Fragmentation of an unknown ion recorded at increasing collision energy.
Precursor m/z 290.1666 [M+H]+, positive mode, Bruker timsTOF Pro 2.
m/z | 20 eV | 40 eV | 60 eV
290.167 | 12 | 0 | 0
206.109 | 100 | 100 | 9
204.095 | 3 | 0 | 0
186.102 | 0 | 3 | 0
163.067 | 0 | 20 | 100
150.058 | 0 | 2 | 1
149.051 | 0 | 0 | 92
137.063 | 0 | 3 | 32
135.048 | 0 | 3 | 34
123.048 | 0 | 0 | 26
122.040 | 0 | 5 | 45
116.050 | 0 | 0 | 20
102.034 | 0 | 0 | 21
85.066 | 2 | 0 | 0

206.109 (C11H13FN3+) dominates at low energy and 163.067 (C9H8FN2+) at high energy.
Peak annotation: 206.109 C11H13FN3+, 163.067 C9H8FN2+, 149.051 C8H6FN2+, 137.063 C8H8FN+, 135.048 C8H6FN+, 123.048 C7H6FN+, 122.040 C7H5FN+, 102.034 C7H4N+. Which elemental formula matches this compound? C16H20FN3O. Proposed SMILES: CC(C)(C)C(=O)N1CCN(c2ccc(C#N)cc2F)CC1.
